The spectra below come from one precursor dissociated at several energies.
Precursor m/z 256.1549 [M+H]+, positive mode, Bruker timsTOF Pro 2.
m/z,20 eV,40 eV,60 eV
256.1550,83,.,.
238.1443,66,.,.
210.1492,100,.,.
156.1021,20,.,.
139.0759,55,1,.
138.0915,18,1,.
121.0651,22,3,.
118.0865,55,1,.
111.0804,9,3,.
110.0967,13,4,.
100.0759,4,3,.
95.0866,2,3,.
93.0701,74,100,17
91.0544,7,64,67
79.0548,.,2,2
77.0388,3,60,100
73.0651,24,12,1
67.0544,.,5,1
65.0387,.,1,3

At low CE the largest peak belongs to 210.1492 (C12H20NO2+); by high CE, 77.0388 (C6H5+) is largest.
Exercise: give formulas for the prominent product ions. 238.1443 C13H20NO3+, 210.1492 C12H20NO2+, 156.1021 C8H14NO2+, 139.0759 C8H11O2+, 138.0915 C8H12NO+, 121.0651 C8H9O+, 118.0865 C5H12NO2+, 110.0967 C7H12N+
What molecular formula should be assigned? C13H21NO4
What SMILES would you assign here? C1C2CC(C(=O)O)CC2C1NC(=O)C(C)(C)CO
